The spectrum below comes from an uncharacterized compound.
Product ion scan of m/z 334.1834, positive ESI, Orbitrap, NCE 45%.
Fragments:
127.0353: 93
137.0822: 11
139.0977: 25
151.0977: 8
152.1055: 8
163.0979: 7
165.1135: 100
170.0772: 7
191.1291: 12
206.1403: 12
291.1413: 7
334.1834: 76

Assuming [M+H]+, what neutral mass results? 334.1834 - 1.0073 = 333.1761 Da.
Only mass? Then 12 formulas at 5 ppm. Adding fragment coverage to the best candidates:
C17H21F2N5 -1.1 ppm, 100%
C12H24FN7OS +4.2 ppm, 63%
C14H22F3N5O -4.6 ppm, 97%
Preferred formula C17H21F2N5 -- -1.1 ppm, RDBE 9, strongest fragment support.
Can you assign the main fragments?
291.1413 C15H17F2N4+, loss of C2H5N
206.1403 C10H16N5+, loss of C7H6F2
191.1291 C10H15N4+, loss of C7H7F2N
165.1135 C8H13N4+, loss of C9H9F2N
152.1055 C7H12N4+, loss of C10H10F2N
151.0977 C7H11N4+, loss of C10H11F2N
139.0977 C6H11N4+, loss of C11H11F2N
137.0822 C6H9N4+, loss of C11H13F2N
127.0353 C7H5F2+, loss of C10H17N5
Assign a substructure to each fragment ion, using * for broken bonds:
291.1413 *c1nccc(N2CCN(Cc3ccc(F)cc3F)CC2)n1
206.1403 *N1CCN(c2ccnc(NCC)n2)CC1
191.1291 *CCN(CC*)c1ccnc(NCC)n1
139.0977 *N(*)c1ccnc(NCC)n1
Candidate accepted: CCNc1nccc(N2CCN(Cc3ccc(F)cc3F)CC2)n1, C17H21F2N5.
